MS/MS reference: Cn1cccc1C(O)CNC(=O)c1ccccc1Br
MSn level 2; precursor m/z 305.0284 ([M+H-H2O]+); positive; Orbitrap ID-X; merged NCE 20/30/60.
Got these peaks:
strong (>30%): 182.944 [C7H4BrO+]
medium (5-30%): 94.041 [C6H6O+] 172.959 305.028 [C14H14BrN2O+]
